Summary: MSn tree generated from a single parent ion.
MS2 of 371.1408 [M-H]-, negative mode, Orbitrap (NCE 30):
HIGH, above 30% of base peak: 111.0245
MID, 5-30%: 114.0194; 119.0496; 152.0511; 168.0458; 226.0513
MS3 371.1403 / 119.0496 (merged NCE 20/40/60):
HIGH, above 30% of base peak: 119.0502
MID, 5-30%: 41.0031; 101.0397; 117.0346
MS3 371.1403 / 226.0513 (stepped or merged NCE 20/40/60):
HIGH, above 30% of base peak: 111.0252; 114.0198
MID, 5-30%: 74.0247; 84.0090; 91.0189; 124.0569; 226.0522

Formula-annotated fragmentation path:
C20H20FN2O4-, minus C12H13FN2O3 gives C8H7O-
Which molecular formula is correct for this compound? C20H21FN2O4
Connectivity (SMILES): O=C(COc1ccc(F)cc1)NCC(=O)N1CCOC(c2ccccc2)C1
